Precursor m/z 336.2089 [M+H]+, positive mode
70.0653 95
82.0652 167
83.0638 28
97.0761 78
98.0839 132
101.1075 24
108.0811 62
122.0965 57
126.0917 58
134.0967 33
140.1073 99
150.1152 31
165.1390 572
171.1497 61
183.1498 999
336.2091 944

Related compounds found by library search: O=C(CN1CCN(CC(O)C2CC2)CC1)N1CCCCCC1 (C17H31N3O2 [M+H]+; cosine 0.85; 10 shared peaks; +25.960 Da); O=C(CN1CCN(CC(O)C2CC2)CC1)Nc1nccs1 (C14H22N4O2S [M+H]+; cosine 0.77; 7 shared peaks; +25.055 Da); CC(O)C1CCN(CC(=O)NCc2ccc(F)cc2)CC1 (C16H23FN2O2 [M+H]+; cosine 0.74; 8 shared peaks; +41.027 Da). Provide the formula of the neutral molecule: C18H26FN3O2. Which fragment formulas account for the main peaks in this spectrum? 183.1498 C10H19N2O+; 165.1390 C10H17N2+; 140.1073 C8H14NO+; 98.0839 C5H10N2+; 82.0652 C5H8N+. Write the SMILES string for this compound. O=C(CCN1CCN(C2CCCC2O)CC1)Nc1cccc(F)c1. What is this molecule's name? N-(3-fluorophenyl)-3-[4-(2-hydroxycyclopentyl)piperazin-1-yl]propanamide. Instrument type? Bruker timsTOF Pro 2. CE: 20/40/60 eV combined. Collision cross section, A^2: 187.5.
